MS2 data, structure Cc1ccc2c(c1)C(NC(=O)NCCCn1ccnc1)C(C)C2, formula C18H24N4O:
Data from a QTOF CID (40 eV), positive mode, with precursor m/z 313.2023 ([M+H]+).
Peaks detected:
145.101   100 "C11H13+", 101.071   42 "C4H9N2O+", 130.078   10 "C10H10+", 105.070   9 "C8H9+",
117.070   5 "C9H9+", 143.086   2 "C11H11+"
CCS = 175.7
